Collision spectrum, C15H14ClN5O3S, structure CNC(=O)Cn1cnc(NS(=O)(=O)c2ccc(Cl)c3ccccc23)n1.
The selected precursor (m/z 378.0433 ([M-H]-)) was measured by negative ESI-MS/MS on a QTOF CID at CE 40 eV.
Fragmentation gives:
#m/z | intensité | attribution
161.0165 | 74 | C10H6Cl-
176.0276 | 30 | 
224.9782 | 41 | C10H6ClO2S-
239.9892 | 40 | C10H7ClNO2S-
241.0287 | 52 | 
242.0363 | 44 | 
264.9849 | 100 | 
307.0060 | 29 | C12H8ClN4O2S-
CCS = 182.0
